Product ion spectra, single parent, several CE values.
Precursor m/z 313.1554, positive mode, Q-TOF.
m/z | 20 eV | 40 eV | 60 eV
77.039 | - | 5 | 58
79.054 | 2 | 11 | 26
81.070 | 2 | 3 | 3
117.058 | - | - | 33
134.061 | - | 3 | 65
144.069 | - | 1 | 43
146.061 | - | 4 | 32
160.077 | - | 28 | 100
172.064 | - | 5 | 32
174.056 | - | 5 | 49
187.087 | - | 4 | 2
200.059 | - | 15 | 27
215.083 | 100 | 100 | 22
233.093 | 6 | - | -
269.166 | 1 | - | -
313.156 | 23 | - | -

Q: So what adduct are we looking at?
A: [M+H]+
Q: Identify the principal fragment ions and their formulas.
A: 215.083 C12H11N2O2+; 200.059 C11H8N2O2+; 174.056 C10H8NO2+; 172.064 C10H8N2O+; 144.069 C9H8N2+; 79.054 C6H7+; 77.039 C6H5+
Q: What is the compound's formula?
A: C18H20N2O3
Q: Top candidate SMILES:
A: COc1cccc(-c2nc(C(=O)OC3(C4CC4)CC3)c(C)[nH]2)c1
